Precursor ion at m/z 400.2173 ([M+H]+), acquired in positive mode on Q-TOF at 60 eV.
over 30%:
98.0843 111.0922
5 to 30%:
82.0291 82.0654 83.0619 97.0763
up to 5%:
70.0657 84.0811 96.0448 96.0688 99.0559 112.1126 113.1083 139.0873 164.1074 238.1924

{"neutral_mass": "399.2093", "fragments": "111.0922 C6H11N2+, 98.0843 C5H10N2+, 97.0763 C5H9N2+", "formula": "C21H29N5OS", "rdbe": "10", "smiles": "O=C(CN1CCN(Cc2nnc(-c3ccccc3)s2)CC1)NC1CCCCC1", "name": "N-cyclohexyl-2-{4-[(5-phenyl-1,3,4-thiadiazol-2-yl)methyl]piperazin-1-yl}acetamide"}
